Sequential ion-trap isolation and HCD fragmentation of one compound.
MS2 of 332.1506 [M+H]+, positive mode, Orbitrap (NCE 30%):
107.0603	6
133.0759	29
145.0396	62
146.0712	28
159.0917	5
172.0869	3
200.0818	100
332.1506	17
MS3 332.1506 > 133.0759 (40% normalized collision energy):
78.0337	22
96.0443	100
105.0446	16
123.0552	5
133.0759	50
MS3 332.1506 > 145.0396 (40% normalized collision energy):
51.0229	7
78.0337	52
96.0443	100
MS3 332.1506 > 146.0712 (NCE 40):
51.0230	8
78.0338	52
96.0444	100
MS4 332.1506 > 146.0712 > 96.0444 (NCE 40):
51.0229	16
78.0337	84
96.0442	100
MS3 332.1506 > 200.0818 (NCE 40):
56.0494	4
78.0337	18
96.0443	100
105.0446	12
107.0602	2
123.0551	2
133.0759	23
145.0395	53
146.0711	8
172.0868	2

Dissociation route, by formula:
C19H18N5O+ -(C11H9N3O)-> C8H9N2+
C19H18N5O+ -(C11H13N3)-> C8H5N2O+
C19H18N5O+ -(C11H10N2O)-> C8H8N3+
C19H18N5O+ -(C8H8N2)-> C11H10N3O+
FORMULA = C19H17N5O
SMILES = Cc1nc2ccccc2n1C1CN(c2cc(=O)n3ccccc3n2)C1
